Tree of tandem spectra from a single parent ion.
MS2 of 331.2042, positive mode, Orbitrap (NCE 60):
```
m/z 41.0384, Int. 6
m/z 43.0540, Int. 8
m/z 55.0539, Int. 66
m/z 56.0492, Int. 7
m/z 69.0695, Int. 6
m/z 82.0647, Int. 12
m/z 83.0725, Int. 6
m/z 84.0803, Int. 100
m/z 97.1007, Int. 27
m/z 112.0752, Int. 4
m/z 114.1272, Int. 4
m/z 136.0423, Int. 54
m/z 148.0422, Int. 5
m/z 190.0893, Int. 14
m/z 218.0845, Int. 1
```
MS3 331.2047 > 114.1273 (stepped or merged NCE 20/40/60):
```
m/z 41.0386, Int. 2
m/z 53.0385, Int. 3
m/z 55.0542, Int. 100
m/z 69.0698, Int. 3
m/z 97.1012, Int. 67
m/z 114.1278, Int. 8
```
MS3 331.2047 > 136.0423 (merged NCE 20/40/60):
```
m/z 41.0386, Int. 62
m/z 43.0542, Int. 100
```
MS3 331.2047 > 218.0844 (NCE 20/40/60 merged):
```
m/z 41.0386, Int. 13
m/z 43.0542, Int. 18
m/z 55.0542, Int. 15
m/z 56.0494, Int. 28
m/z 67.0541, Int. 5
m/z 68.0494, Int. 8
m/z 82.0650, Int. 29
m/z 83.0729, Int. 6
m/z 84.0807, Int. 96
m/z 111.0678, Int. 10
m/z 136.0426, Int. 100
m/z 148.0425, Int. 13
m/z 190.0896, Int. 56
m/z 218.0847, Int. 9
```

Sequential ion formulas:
C16H31N2O3S+ -(C9H15NO3S)-> C7H16N+
C16H31N2O3S+ -(C12H21NO)-> C4H10NO2S+
C16H31N2O3S+ -(C7H15N)-> C9H16NO3S+
How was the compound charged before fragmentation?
[M+H]+
Formula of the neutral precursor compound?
C16H30N2O3S
Connectivity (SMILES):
CCCS(=O)(=O)N1CCC(C(=O)NC2CCCCC2C)CC1
